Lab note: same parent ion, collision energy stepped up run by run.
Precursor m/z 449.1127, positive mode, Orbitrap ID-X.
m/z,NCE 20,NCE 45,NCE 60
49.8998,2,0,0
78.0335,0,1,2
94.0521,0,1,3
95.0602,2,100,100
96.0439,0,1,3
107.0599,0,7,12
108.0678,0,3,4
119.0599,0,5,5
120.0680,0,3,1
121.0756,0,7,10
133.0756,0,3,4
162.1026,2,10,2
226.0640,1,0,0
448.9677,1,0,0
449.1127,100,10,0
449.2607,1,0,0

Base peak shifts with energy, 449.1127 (C20H25N4O2S3+) first, then 95.0602 (C5H7N2+) at the top of the ramp.
ADDUCT	[M+H]+
FRAGMENTS	162.1026 C9H12N3+; 107.0599 C6H7N2+; 95.0602 C5H7N2+
FORMULA	C20H24N4O2S3
SMILES	C1CN(S(=O)(=O)c2cc(-c3nc(C(C)(C)C)cs3)cs2)CCN1c1ccccn1
NAME	1-{[4-(4-TERT-BUTYL-1,3-THIAZOL-2-YL)THIOPHEN-2-YL]SULFONYL}-4-(PYRIDIN-2-YL)PIPERAZINE
